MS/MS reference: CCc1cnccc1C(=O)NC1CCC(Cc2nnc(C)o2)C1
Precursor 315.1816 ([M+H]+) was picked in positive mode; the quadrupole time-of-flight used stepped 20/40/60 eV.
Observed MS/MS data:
m/z (Th) | 315.1822 | 134.0603 | 106.0656 | 165.1026 | 78.0344 | 151.0869 | 77.0391 | 79.0549 | 116.0499 | 99.0558 | 93.0578 | 108.0812 | 80.0511
abundance | 100 | 61 | 40 | 14 | 10 | 8 | 7 | 5 | 4 | 4 | 4 | 3 | 3
label | C17H23N4O2+ | C8H8NO+ | C7H8N+ | C9H13N2O+ | C5H4N+ | C8H11N2O+ | C6H5+ | C6H7+ | C8H6N+ | C4H7N2O+ | C6H7N+ | C7H10N+ | C5H6N+
Ion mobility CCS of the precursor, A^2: 177.9
